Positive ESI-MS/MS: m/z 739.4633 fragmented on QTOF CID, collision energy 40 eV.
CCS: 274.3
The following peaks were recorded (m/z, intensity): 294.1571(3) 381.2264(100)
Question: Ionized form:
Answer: [2M+Na]+
Question: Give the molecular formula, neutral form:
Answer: C20H30N4O2
Question: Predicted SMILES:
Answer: CCCn1c(CN2CCCC(O)(CC(=O)N(C)C)C2)nc2ccccc21
Question: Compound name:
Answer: 2-{3-hydroxy-1-[(1-propyl-1H-1,3-benzodiazol-2-yl)methyl]piperidin-3-yl}-N,N-dimethylacetamide
